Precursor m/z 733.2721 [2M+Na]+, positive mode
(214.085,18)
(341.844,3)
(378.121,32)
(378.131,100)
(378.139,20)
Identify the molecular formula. C20H21NO5. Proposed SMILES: c1(C2CCOC2)cccc(C(=O)NC(C(=O)O)c2cccc(OC)c2)c1. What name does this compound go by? (2S)-2-(3-methoxyphenyl)-2-{[3-(oxolan-3-yl)phenyl]formamido}acetic acid. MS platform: Bruker timsTOF Pro 2. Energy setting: stepped 20/40/60 eV. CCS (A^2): 275.2.
